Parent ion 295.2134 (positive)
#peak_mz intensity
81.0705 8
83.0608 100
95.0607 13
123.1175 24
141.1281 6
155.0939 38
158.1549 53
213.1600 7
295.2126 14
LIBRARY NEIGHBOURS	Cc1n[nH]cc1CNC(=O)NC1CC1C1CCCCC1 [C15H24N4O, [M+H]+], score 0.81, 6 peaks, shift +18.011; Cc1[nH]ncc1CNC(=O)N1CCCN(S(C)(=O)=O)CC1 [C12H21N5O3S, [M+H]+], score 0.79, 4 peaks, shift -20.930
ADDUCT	[M+H]+
CANDIDATE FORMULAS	C15H26N4O2 (+1.9 ppm), C10H27ClN8 (+4.8 ppm), C8H23FN10O (+7.1 ppm); 9 CHNOPSFCl formulas within 10 ppm
FORMULA	C15H26N4O2
FRAGMENTS	158.1549 C9H20NO+, 155.0939 C6H11N4O+, 123.1175 C9H15+, 95.0607 C5H7N2+, 83.0608 C4H7N2+
SMILES	Cn1cc(CNC(=O)NC(C)(CO)C2CCCCC2)cn1
NAME	1-(2-cyclohexyl-1-hydroxypropan-2-yl)-3-[(1-methyl-1H-pyrazol-4-yl)methyl]urea
INSTRUMENT	Bruker timsTOF Pro 2
COLLISION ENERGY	20 eV
CCS	169.2
